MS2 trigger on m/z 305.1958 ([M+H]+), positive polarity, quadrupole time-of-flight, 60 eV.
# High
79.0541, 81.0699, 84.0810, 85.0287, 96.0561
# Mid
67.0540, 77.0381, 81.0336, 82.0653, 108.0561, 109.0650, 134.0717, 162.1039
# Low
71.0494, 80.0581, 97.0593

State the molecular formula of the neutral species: C16H24N4O2
Inferred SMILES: O=C(CCC1CCCO1)N1CCC(Nc2cccnn2)CC1
